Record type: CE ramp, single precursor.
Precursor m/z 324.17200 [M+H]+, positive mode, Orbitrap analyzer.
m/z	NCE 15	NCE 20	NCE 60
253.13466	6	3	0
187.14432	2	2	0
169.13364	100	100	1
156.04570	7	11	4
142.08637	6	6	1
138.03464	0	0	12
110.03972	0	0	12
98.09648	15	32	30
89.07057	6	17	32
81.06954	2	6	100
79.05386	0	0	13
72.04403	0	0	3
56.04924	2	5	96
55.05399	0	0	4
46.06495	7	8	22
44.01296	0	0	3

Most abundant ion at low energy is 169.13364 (C9H17N2O+); at high energy it is 81.06954 (C6H9+).
Formula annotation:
C16H22FN3O3
Identify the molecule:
3-(3-Ethylureido)cyclohexyl (4-fluorophenyl)carbamate
Predicted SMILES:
CCNC(=O)NC1CCCC(OC(=O)Nc2ccc(F)cc2)C1
